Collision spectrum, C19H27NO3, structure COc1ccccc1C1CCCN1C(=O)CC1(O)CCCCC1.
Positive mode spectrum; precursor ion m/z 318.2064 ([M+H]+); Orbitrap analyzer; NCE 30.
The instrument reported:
{"peaks": [[70.065,1.00,"C4H8N+"],[178.122,0.88,"C11H16NO+"],[161.096,0.74,"C11H13O+"],[300.196,0.59,"C19H26NO2+"],[192.138,0.52,"C12H18NO+"],[204.101,0.51,"C12H14NO2+"],[121.064,0.19,"C8H9O+"],[136.039,0.12],[176.107,0.11,"C11H14NO+"],[95.085,0.10,"C7H11+"],[152.106,0.09,"C9H14NO+"],[97.101,0.07,"C7H13+"],[135.044,0.04,"C8H7O2+"],[123.080,0.04,"C8H11O+"]]}
